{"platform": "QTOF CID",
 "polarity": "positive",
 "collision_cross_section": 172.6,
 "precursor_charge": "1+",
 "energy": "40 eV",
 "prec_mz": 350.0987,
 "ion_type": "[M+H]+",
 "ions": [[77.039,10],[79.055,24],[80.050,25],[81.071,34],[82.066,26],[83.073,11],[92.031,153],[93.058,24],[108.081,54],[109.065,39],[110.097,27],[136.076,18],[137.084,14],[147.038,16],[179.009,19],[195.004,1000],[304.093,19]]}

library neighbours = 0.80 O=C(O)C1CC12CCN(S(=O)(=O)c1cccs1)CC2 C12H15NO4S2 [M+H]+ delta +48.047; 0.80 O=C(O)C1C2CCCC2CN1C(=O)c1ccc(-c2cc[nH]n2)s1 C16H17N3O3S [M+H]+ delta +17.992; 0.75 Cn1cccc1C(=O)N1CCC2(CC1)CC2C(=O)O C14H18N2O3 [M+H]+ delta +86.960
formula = C13H17F2N3O4S
smiles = O=C(O)C1CC12CCN(S(=O)(=O)c1cnn(CC(F)F)c1)CC2
